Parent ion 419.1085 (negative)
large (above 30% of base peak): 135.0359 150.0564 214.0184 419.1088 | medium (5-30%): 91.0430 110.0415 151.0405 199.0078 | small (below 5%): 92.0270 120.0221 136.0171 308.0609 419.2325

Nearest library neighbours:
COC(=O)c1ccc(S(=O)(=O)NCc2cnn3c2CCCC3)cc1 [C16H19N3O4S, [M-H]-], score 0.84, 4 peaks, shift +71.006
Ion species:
[M-H]-
Molecular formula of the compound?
C20H21FN2O5S
Which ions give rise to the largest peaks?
214.0184 C8H8NO4S-, 110.0415 C6H5FN-, 91.0430 C6H5N-
Predicted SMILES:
N(C(=O)C1CCN(S(=O)(=O)c2ccc(C(=O)OC)cc2)CC1)c1ccc(F)cc1
Instrument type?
Bruker timsTOF Pro 2
CE:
stepped 20/40/60 eV
Collision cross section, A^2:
190.3
